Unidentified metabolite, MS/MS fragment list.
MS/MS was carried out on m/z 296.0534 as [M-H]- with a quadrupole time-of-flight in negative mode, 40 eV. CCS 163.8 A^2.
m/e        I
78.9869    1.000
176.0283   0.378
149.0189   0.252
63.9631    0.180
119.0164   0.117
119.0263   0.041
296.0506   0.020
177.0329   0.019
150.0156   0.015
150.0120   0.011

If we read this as [M-H]-, the neutral should be 296.0534 + 1.0073 = 297.0607 Da.
How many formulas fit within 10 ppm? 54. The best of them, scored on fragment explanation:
C6H14F3N3O5S +0.2 ppm, 99%
C12H15N3O2S2 +0.4 ppm, 99%
C10H17FNO4PS +2.3 ppm, 100%
Result: C12H15N3O2S2 (+0.4 ppm, RDBE 7). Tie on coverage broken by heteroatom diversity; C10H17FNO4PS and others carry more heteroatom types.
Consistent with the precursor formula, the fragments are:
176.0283 C8H6N3S-, loss of C4H8O2S
149.0189 C7H5N2S-, loss of C5H9NO2S
119.0164 C4H7O2S-, loss of C8H7N3S
78.9869 CH3O2S-, loss of C11H11N3S
63.9631 O2S-, loss of C12H14N3S
Putative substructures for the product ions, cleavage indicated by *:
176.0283 *C(C)Nc1ncnc2ccsc12
119.0164 *C1(S(C)(=O)=O)CC1
78.9869 *S(C)(=O)=O
Output: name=N-[1-(1-methanesulfonylcyclopropyl)ethyl]thieno[3,2-d]pyrimidin-4-amine; formula=C12H15N3O2S2; smiles=CC(Nc1ncnc2ccsc12)C1(S(C)(=O)=O)CC1
